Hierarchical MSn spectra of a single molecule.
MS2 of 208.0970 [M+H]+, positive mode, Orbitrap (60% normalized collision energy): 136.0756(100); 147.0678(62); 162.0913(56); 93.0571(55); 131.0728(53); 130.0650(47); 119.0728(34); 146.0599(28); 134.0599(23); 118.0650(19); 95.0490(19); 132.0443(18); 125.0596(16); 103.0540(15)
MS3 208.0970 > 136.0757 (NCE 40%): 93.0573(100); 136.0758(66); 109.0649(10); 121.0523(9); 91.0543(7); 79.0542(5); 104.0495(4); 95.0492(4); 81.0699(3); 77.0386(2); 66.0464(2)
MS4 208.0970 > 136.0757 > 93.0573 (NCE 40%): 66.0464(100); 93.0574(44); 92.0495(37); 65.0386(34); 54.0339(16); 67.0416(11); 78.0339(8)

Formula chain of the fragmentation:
C11H14NO3+ -(C3H4O2)-> C8H10NO+ -(C2H3O)-> C6H7N+
Q: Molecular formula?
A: C11H13NO3
Q: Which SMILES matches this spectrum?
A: COc1ccc2c(c1)NC(C(=O)O)CC2
Q: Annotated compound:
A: 7-Methoxy-1,2,3,4-tetrahydroquinoline-2-carboxylic acid
